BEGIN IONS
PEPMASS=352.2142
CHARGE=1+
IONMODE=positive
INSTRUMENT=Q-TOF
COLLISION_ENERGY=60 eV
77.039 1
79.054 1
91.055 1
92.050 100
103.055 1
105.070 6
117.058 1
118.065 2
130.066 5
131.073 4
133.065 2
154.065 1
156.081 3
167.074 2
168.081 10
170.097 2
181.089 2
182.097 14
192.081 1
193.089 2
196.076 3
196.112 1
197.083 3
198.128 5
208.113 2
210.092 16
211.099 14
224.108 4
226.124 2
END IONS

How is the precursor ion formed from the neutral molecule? [M+H]+. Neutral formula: C20H25N5O. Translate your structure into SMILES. Cc1cc(CN(C)Cc2nncn2C)cc(C)c1OCc1ccccn1.
